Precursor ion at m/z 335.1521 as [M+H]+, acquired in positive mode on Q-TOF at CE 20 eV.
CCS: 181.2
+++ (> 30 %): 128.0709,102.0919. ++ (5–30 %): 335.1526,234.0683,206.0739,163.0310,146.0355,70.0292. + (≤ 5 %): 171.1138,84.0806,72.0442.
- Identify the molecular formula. C16H19FN4O3
- Any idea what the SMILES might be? CC1CN(C(=O)NC(C)c2nc(-c3cccc(F)c3)no2)CCO1
